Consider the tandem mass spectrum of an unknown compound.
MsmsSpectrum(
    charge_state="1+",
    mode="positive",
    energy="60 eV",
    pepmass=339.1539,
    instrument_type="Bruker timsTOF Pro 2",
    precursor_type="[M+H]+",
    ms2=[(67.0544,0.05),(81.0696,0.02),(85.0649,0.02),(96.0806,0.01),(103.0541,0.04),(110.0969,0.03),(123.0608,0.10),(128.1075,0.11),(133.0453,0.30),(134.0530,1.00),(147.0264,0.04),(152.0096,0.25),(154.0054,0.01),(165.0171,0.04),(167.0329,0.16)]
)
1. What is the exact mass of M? 338.1464
2. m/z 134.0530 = C9H7F+
3. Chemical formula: C17H23FN2O2S
4. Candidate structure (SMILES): CN(CC(=O)NC1CCSc2c(F)cccc21)C1CCCC1O
